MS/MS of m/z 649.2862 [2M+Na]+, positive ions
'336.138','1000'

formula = C19H20FNO2
precursor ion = C38H40F2N2NaO4+
rdbe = 10
instrument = Bruker timsTOF Pro 2
collision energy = 40 eV
ccs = 254.1
